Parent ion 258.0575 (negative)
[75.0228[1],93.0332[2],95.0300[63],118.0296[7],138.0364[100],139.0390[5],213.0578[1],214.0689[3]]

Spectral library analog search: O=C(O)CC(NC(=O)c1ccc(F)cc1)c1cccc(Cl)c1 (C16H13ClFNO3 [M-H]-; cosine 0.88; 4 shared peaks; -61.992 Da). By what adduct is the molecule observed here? [M-H]-. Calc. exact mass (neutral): 259.0645. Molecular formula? C14H10FNO3. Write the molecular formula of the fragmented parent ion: C14H9FNO3-. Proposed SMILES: O=C(O)c1cccc(NC(=O)c2ccc(F)cc2)c1. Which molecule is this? 3-(4-fluorobenzamido)benzoic acid. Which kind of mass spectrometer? Bruker timsTOF Pro 2. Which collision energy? 40 eV. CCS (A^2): 155.2.
